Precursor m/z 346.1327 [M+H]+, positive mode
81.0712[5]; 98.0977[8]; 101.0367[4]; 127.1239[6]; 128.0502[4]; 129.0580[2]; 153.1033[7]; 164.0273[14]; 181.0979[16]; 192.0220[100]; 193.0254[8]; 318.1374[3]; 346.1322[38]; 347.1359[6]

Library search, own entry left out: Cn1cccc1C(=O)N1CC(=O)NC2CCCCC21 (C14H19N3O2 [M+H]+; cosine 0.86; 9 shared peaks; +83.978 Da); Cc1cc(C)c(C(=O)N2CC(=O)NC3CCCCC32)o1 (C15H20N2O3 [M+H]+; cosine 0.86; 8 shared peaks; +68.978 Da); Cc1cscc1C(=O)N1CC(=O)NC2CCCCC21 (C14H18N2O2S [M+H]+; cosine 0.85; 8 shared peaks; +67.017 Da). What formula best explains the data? C18H20ClN3O2. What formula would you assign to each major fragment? 192.0220 C10H7ClNO+, 181.0979 C9H13N2O2+, 164.0273 C9H7ClN+, 153.1033 C8H13N2O+, 128.0502 C9H6N+, 127.1239 C7H15N2+, 98.0977 C6H12N+, 81.0712 C6H9+. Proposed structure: Cc1[nH]c2ccc(Cl)cc2c1C(=O)N1CC(=O)NC2CCCCC21. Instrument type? Bruker timsTOF Pro 2. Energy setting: 20/40/60 eV combined. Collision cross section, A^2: 184.0.
